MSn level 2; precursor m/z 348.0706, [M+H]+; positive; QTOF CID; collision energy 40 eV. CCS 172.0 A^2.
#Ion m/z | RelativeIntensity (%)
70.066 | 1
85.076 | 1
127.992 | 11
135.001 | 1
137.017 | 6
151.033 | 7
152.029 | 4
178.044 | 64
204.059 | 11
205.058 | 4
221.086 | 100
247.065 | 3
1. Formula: C13H13N7OS2
2. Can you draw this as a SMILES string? O=C(Nc1cnsn1)N1CCN(c2ncnc3sccc23)CC1
